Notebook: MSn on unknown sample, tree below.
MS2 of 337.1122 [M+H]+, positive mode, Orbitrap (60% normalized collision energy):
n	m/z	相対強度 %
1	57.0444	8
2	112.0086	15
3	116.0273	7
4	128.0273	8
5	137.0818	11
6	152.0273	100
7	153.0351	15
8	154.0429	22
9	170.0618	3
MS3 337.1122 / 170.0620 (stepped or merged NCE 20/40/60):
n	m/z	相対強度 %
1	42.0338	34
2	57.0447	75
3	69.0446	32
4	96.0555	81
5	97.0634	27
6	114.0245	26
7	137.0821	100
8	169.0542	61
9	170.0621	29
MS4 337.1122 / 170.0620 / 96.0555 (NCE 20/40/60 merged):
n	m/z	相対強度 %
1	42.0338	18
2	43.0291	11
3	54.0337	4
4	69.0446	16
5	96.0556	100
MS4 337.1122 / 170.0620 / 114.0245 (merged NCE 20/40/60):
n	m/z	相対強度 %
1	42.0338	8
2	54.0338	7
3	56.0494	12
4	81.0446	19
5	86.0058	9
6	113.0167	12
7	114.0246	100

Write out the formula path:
C15H18FN4O2S+, minus C7H9N3S gives C8H9FNO2+
Identify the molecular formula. C15H17FN4O2S. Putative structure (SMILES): Cc1nnc(N2CC(NC(=O)C(C)Oc3ccccc3F)C2)s1.
